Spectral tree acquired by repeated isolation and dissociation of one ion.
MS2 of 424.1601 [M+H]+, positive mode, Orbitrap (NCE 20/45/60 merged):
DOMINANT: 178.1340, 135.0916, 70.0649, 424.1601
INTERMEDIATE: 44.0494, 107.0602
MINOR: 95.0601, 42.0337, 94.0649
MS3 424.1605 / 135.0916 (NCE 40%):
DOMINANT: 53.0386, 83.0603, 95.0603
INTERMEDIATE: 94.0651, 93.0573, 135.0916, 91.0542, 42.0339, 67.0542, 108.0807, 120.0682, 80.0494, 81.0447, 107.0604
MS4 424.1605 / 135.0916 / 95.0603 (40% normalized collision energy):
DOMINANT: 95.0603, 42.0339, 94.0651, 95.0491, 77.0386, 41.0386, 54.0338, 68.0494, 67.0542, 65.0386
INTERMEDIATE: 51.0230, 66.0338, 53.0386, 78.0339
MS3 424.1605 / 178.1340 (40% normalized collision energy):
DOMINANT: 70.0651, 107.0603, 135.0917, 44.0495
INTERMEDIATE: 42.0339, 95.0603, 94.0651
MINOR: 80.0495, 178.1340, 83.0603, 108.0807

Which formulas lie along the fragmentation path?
C22H23FN5OS+, minus C14H12FN3OS gives C8H11N2+, minus C3H4 gives C5H7N2+
C22H23FN5OS+, minus C12H7FN2OS gives C10H16N3+
So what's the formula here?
C22H22FN5OS
Can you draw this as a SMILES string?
Cc1[nH]ncc1C1CCN(Cc2nc3cc(-c4ccc(F)cc4)sc3c(=O)[nH]2)CC1
